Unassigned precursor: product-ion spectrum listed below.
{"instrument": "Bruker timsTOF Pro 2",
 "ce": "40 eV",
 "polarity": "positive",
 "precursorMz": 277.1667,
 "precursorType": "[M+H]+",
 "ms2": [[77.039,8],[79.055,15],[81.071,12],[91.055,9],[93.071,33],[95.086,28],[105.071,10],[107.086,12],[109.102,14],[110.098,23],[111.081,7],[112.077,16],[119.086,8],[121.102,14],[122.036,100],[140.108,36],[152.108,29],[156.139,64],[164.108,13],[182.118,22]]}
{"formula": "C14H20N4O2", "smiles": "O=C(Nc1cccnn1)N1CCC2(CCOCC2)CC1"}
